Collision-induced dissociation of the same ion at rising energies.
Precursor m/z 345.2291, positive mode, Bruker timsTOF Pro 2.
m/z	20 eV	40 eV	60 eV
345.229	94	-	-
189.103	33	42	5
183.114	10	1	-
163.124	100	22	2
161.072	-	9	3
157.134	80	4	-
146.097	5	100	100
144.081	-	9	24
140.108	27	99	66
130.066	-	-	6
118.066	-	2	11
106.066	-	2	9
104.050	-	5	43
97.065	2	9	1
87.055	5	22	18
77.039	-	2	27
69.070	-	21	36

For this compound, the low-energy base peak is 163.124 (C10H15N2+) and the high-energy base peak is 146.097 (C10H12N+).
Adduct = [M+H]+
Formula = C19H28N4O2
Smiles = O=C(NCCNC(=O)C1CCCC1)NC1CCN(c2ccccc2)C1
